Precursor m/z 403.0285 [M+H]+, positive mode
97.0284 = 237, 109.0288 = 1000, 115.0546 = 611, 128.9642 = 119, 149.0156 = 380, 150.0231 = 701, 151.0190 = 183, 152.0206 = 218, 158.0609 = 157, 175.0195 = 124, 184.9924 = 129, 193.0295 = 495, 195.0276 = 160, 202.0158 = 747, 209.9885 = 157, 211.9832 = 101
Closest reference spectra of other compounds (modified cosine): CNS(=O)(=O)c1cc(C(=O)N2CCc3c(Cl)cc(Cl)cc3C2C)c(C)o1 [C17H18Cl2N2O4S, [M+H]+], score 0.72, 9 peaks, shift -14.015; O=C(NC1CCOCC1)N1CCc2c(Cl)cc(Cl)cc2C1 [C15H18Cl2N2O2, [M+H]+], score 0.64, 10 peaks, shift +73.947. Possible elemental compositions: C16H16Cl2N2O4S (+1.1 ppm), C21H8FN2O4P (+1.6 ppm), C26H8FO2P (-8.4 ppm); 273 CHNOPSFCl formulas within 10 ppm. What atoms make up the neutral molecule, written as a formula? C16H16Cl2N2O4S. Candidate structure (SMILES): CNS(=O)(=O)c1cc(C(=O)N2CCc3c(Cl)cc(Cl)cc3C2)c(C)o1. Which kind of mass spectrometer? Bruker timsTOF Pro 2. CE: 60 eV. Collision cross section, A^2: 196.4.
